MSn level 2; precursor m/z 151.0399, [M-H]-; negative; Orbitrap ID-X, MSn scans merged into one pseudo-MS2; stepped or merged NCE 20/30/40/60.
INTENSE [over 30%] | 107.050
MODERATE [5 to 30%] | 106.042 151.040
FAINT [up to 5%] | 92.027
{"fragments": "107.050 C7H7O-; 106.042 C7H6O-", "neutral_losses": "CO2 (carbon dioxide) to 107.050", "formula": "C8H8O3", "rdbe": "5", "groups": "carboxylic acid, phenol, benzene ring", "smiles": "Oc1c(C)cccc1C(=O)O", "name": "3-Methylsalicylic acid"}
